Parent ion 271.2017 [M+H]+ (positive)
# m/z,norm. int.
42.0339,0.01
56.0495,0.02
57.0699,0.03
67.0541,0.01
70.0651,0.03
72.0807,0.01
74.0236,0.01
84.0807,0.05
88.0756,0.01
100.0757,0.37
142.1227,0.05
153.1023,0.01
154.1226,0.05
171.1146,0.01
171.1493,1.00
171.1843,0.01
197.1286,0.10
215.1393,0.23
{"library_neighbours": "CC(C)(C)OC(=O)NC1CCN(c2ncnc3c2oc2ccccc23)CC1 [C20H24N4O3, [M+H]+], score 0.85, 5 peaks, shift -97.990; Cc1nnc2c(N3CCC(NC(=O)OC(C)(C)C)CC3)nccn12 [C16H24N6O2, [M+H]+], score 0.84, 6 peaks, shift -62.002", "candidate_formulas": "C14H26N2O3 (+0.3 ppm)", "formula": "C14H26N2O3", "neutral_losses": "C4H8 (butene) to 215.1393; C5H8O2 (a Boc group, as isobutene + CO2) to 171.1493", "smiles": "CC(C)(C)OC(=O)N1CC(CCN2CCOCC2)C1", "instrument": "Orbitrap ID-X", "collision_energy": "NCE 60"}
